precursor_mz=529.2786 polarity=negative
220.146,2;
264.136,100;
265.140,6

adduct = [2M-H]-
formula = C13H19N3O3
fragments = 264.136 C13H18N3O3-
smiles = CC1(C(=O)Nc2cc(C(=O)O)[nH]n2)CCCCCC1
instrument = Bruker timsTOF Pro 2
collision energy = 20 eV
ccs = 247.9
